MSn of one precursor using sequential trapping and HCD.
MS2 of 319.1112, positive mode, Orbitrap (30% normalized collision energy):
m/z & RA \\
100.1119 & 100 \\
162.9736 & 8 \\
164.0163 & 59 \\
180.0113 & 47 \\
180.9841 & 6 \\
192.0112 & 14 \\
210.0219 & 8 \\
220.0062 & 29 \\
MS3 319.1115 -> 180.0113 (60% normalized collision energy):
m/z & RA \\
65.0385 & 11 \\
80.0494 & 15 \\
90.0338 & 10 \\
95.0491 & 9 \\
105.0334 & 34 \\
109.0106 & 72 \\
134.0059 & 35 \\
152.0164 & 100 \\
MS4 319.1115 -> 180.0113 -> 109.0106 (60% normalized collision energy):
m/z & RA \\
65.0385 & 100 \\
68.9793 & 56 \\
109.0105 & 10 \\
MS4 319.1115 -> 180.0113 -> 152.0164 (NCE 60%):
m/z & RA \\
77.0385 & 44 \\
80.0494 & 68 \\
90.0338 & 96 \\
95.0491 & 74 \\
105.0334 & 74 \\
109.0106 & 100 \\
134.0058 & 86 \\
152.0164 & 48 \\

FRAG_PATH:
C16H19N2O3S+ -(C8H13NO)-> C8H6NO2S+ -(CO)-> C7H6NOS+
Question: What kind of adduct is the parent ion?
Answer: [M+H]+
Question: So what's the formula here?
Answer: C16H18N2O3S
Question: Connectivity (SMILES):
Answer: CC1CCCCN1C(=O)Cn1c(=O)sc2ccccc2c1=O
